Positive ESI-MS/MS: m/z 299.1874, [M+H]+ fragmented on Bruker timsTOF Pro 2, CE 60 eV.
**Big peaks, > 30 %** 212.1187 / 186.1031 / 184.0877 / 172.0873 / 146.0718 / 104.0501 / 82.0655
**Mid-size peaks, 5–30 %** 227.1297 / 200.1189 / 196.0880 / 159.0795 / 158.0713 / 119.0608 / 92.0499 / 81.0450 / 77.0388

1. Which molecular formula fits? C17H22N4O
2. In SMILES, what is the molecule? CCCC(=O)N1CCC(c2nc(-c3ccccc3)n[nH]2)CC1
